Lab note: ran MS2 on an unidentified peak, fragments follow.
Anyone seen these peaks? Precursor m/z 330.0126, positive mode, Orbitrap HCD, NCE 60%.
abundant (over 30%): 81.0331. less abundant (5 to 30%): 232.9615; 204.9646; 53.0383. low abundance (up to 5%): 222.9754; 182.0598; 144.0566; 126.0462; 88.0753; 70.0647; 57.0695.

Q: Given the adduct [M+H]+, what is the neutral mass? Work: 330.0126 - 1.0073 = 329.0053 Da.
The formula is C16H12BrNO2 (+0.6 ppm, RDBE 11).
Main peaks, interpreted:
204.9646 C10H6Br+, loss of C6H7NO2
126.0462 C10H6+, loss of C6H7BrNO2
81.0331 C5H5O+, loss of C11H8BrNO
53.0383 C4H5+, loss of C12H8BrNO2
Bond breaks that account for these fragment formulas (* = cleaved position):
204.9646 *c1cccc2c(Br)cccc12
126.0462 *c1cccc2c(*)cccc12
81.0331 *Cc1ccco1
Candidate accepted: C(NC(=O)c1cccc2c(Br)cccc12)c1ccco1, C16H12BrNO2.
